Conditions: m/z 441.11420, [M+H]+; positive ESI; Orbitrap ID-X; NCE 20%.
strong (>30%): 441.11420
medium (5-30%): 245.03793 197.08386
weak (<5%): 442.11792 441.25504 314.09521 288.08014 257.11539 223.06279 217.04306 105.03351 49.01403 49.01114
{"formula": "C22H21ClN4O2S", "smiles": "O=C(Nc1nc(CC(=O)N2CCN(c3ccccc3Cl)CC2)cs1)c1ccccc1"}
